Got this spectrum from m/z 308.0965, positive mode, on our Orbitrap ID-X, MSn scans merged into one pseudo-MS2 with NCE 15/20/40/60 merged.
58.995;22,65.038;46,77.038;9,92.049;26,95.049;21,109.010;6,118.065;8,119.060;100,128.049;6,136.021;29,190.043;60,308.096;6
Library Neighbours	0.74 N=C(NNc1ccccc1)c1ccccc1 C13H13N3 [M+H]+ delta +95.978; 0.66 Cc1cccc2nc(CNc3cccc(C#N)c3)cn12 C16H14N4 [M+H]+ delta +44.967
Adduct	[M+H]+
Formula	C16H13N5S
Rdbe	13
Smiles	n1cn(Cc2nnc(Nc3ccccc3)s2)c2ccccc12
Name	5-(1H-benzimidazol-1-ylmethyl)-N-phenyl-1,3,4-thiadiazol-2-amine
